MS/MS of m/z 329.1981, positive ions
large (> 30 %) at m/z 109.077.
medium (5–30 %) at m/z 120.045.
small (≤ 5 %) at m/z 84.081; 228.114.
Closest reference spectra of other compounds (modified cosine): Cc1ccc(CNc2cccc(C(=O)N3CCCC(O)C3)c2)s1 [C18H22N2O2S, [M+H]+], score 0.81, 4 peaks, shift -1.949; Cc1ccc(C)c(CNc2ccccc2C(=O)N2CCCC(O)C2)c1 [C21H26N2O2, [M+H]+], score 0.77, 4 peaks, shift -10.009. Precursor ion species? [M+H]+. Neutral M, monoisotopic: 328.1899. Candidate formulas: C13H27F3N4S (-0.1 ppm), C12H30Cl2N6 (-0.2 ppm), C18H24N4O2 (+2.7 ppm), C17H29ClN2O2 (-2.8 ppm), C18H32OS2 (+4.2 ppm); 29 CHNOPSFCl formulas within 10 ppm. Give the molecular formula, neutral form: C18H24N4O2. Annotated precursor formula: C18H25N4O2+. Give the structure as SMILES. Cc1c(CNc2ccc(C(=O)N3CCC(O)CC3)cc2)cnn1C. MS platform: Bruker timsTOF Pro 2. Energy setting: 40 eV. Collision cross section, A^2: 190.2.
